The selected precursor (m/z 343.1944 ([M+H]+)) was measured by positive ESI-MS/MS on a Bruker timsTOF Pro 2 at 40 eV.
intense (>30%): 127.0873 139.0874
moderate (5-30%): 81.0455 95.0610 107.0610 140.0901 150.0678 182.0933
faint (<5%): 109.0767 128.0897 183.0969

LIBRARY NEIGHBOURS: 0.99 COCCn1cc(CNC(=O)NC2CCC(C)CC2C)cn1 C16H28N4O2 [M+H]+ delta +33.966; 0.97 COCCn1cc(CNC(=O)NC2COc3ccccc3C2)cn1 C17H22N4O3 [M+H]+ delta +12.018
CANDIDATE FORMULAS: C16H24F2N4O2 (+1.1 ppm), C13H25F3N4O3 (-2.2 ppm), C21H27ClN2 (+2.5 ppm); 41 CHNOPSFCl formulas within 10 ppm
FORMULA: C16H24F2N4O2
PRECURSOR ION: C16H25F2N4O2+
GROUPS: methoxy; urea; pyrazole
SMILES: COCCn1cc(CNC(=O)NC2CCC3(CC2)CC3(F)F)cn1
